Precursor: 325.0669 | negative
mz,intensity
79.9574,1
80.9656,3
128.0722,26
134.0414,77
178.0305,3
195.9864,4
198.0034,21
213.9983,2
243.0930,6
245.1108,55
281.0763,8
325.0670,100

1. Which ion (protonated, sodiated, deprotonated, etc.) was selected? [M-H]-
2. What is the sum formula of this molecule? C14H15FN2O4S
3. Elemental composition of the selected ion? C14H14FN2O4S-
4. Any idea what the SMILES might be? N#Cc1cc(F)ccc1CS(=O)(=O)N1CCCCC1C(=O)O
5. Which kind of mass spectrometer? Bruker timsTOF Pro 2
6. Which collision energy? 20 eV
7. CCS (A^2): 167.9
